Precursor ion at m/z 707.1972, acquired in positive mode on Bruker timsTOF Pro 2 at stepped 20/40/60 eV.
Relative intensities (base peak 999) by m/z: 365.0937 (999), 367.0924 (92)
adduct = [2M+Na]+
neutral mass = 342.1038
formula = C18H18N2O3S
